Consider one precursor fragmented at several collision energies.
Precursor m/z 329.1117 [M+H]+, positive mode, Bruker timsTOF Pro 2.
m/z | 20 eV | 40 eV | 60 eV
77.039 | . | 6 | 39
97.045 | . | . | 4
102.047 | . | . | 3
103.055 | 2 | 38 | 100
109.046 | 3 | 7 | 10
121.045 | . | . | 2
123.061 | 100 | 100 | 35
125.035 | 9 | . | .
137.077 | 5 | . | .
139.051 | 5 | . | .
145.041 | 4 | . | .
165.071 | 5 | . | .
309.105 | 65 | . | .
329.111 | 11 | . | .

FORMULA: C15H15F3N2O3
SMILES: Cc1onc(OC(F)F)c1NC(=O)CC(C)c1ccccc1F
